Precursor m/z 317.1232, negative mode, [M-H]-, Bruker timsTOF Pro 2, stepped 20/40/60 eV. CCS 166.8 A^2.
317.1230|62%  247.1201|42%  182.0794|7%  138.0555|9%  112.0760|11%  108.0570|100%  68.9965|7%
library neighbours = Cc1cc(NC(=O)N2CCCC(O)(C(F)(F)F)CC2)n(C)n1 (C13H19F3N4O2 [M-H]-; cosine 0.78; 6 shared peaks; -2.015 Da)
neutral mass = 318.1304
formula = C13H17F3N4O2
precursor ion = C13H16F3N4O2-
fragments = 247.1201 C12H15N4O2-; 112.0760 C6H10NO-; 108.0570 C5H6N3-
name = 4-hydroxy-N-(2-methylpyrimidin-4-yl)-4-(trifluoromethyl)azepane-1-carboxamide
smiles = Cc1nccc(NC(=O)N2CCCC(O)(C(F)(F)F)CC2)n1
